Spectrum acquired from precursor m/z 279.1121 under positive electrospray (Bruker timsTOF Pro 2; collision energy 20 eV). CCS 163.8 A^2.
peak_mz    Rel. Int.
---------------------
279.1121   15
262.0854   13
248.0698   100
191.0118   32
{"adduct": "[M+H]+", "neutral_mass": "278.1042", "formula": "C12H14F4N2O", "fragments": "262.0854 C12H12F4NO+, 248.0698 C11H10F4NO+, 191.0118 C8H3F4O+", "groups": "amide, primary amine, benzene ring, trifluoromethyl, aryl fluoride", "smiles": "CC(CN)N(C)C(=O)c1cc(F)cc(C(F)(F)F)c1", "name": "N-(1-aminopropan-2-yl)-3-fluoro-N-methyl-5-(trifluoromethyl)benzamide"}
